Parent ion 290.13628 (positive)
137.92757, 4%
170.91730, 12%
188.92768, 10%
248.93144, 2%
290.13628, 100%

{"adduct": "[M+Na]+", "candidate_formulas": "C14H21NO4 (0.0 ppm), C7H21N7O2S (-2.6 ppm), C8H22N5O3P (+3.9 ppm), C11H22FNO5 (-4.3 ppm); 6 CHNOPSFCl formulas within 5 ppm", "formula": "C14H21NO4", "precursor_ion": "C14H21NNaO4+", "instrument": "Orbitrap ID-X", "collision_energy": "merged NCE 20/30/60"}
